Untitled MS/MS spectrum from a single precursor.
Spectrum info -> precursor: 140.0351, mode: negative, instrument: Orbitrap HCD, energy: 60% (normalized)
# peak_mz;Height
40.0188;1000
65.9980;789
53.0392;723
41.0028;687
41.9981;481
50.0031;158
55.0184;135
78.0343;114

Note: [M-H]- assumed; M = 140.0351 + 1.0073 = 141.0424 Da.
How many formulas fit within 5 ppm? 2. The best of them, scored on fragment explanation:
C4H9F2NS 0.0 ppm, 42%
C6H7NO3 -1.5 ppm, 100%
C4H9F2NS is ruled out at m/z 65.9980, a fragment that C6H7NO3 explains as C3NO-.
With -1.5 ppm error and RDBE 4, C6H7NO3 fits the fragments better than the alternatives.
How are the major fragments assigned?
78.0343 C5H4N-, loss of CH2O3
65.9980 C3NO-, loss of C3H6O2 (methyl acetate or propionic acid)
50.0031 C3N-, loss of C3H6O3
40.0188 C2H2N-, loss of C4H4O3
These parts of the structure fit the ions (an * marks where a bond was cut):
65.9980 *c1cnoc1*
Identified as n1cc(C(=O)O)c(CC)o1 (molecular formula C6H7NO3).
